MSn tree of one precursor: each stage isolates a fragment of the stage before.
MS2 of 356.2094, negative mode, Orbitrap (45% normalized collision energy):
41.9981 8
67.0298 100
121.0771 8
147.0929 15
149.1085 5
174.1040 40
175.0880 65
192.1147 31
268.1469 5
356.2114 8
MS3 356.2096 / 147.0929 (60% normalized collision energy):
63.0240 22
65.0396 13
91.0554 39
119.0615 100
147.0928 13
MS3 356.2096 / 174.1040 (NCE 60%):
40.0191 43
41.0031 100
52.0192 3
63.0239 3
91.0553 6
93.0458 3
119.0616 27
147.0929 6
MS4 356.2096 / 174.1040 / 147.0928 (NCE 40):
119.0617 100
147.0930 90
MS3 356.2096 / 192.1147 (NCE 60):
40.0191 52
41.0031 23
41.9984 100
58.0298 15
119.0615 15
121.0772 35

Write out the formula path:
C19H26N5O2-, minus C10H15N3O2 gives C9H11N2-
C19H26N5O2-, minus C9H14N2O2 gives C10H12N3-, minus CHN gives C9H11N2-
C19H26N5O2-, minus C9H12N2O gives C10H14N3O-
{"adduct": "[M-H]-", "formula": "C19H27N5O2", "smiles": "O=C(CCc1n[nH]c2c1CCCC2)NC1CC(Cn2cccn2)CC1O"}
